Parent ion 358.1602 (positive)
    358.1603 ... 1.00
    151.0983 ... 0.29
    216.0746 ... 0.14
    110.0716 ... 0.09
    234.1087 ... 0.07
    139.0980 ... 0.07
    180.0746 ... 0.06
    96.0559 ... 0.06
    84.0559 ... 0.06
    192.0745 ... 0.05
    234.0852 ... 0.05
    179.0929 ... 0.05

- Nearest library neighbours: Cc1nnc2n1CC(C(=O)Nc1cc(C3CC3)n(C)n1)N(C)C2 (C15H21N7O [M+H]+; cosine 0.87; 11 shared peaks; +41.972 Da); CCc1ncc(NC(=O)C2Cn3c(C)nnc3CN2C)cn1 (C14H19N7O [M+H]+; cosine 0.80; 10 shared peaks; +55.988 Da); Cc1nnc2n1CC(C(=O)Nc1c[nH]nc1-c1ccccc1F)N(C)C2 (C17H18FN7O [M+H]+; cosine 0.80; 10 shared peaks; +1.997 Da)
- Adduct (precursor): [M+H]+
- Neutral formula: C14H18F3N7O
- Which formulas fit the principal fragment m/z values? 216.0746 C9H9F3N3+; 192.0745 C7H9F3N3+; 180.0746 C6H9F3N3+; 151.0983 C7H11N4+; 139.0980 C6H11N4+; 110.0716 C5H8N3+; 96.0559 C4H6N3+; 84.0559 C3H6N3+
- Translate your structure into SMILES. Cc1cc(NC(=O)C2Cn3c(C)nnc3CN2C)nn1CC(F)(F)F
- MS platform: Bruker timsTOF Pro 2
- Energy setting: stepped 20/40/60 eV
- Collision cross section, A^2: 177.6
